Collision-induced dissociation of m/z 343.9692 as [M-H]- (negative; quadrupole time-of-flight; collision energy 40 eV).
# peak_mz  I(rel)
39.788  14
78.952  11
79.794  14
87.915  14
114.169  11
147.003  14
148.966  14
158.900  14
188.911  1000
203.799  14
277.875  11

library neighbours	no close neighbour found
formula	C13H13BrClNO3
fragments	188.911 C6H3BrCl-
smiles	O=C(O)C1CCCN(C(=O)c2ccc(Br)cc2Cl)C1
